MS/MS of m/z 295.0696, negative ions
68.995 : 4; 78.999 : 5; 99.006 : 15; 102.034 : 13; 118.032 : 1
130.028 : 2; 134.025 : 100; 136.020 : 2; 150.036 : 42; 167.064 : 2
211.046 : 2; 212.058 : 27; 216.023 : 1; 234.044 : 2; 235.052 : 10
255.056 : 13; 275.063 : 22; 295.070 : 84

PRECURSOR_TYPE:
[M-H]-
Candidate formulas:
C14H11F3N2O2 (-1.3 ppm), C10H18FN2O3PS (+3.0 ppm), C16H15ClF2O (-3.6 ppm), C11H20O5S2 (+5.6 ppm); 53 CHNOPSFCl formulas within 10 ppm
Best-fit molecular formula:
C14H11F3N2O2
Identify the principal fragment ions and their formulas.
212.058 C12H8N2O2-; 150.036 C8H5FNO-; 134.025 C7H4NO2-
Detected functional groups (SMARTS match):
amide, benzene ring, pyridine, trifluoromethyl
Tentative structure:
O=C(Nc1ccccc1OCC(F)(F)F)c1ccncc1
Which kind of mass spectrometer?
Bruker timsTOF Pro 2
Energy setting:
stepped 20/40/60 eV
Collision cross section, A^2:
170.8
